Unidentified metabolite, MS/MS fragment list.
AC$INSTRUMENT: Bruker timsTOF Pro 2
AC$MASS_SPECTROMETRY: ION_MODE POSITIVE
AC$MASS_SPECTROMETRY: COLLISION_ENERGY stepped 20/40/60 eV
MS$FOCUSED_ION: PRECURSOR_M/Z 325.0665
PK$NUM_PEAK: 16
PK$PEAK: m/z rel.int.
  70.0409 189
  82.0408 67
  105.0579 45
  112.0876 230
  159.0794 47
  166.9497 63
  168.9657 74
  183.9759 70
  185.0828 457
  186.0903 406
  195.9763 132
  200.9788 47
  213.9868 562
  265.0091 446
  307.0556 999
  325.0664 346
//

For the [M+H]+ case the neutral comes to 325.0665 - 1.0073 = 324.0592 Da.
Elemental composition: C13H17BrN4O, +2.0 ppm, RDBE 7.
Diagnostic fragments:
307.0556 C13H16BrN4+, loss of water (H2O)
265.0091 C10H10BrN4+, loss of C3H8O
213.9868 C8H9BrNO+, loss of C5H9N3
185.0828 C10H9N4+, loss of C3H9BrO
112.0876 C5H10N3+, loss of C8H8BrNO
The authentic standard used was [2-bromo-5-({[1-(propan-2-yl)-1H-1,2,4-triazol-5-yl]methyl}amino)phenyl]methanol, C13H17BrN4O, SMILES CC(C)n1ncnc1CNc1ccc(Br)c(CO)c1.
